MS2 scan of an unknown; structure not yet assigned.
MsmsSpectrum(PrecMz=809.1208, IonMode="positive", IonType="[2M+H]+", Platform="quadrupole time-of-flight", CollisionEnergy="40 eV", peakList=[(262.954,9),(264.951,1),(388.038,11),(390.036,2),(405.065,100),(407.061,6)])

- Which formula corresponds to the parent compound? C17H16ClF3N2O2S
- Write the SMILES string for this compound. c1cc2c(Cl)c(C(=O)N3CCC(CC(N)=O)CC3)sc2cc1C(F)(F)F
